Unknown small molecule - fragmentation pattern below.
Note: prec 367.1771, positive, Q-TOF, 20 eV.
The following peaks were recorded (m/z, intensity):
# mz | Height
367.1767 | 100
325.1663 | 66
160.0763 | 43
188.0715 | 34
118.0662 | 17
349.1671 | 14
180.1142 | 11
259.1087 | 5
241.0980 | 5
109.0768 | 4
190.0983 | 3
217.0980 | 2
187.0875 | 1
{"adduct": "[M+H]+", "neutral_losses": "H2O (water) to 349.1671; C2H2O (ketene) to 325.1663", "formula": "C20H22N4O3", "smiles": "CC(=O)N1c2ccccc2CC1C(=O)NCCC(=O)NCc1cccnc1"}
